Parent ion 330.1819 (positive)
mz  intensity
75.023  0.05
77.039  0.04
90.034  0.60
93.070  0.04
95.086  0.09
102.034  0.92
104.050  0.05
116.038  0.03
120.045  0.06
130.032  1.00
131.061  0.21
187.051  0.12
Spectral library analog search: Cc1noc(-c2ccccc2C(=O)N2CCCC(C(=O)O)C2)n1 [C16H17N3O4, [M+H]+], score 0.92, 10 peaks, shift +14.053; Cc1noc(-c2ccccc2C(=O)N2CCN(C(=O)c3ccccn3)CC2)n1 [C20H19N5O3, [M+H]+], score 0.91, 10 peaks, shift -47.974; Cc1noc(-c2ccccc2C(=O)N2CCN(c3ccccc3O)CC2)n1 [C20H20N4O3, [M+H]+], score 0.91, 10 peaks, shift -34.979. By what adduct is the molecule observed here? [M+H]+. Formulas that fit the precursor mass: C11H23N9OS (0.0 ppm), C18H23N3O3 (+2.1 ppm), C12H24N7O2P (+5.2 ppm), C11H20FN9O2 (+6.8 ppm), C15H27N3O3S (-8.2 ppm); 35 CHNOPSFCl formulas within 10 ppm. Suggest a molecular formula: C18H23N3O3. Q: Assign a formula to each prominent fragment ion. 131.061 C8H7N2+; 102.034 C7H4N+; 90.034 C6H4N+. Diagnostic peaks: 77.039 = phenyl. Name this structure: N-(3-methoxy-2,2,3-trimethylcyclobutyl)-2-(3-methyl-1,2,4-oxadiazol-5-yl)benzamide. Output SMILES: COC1(C)CC(NC(=O)c2ccccc2-c2nc(C)no2)C1(C)C. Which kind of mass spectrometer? Bruker timsTOF Pro 2. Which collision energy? 60 eV. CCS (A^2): 182.0.
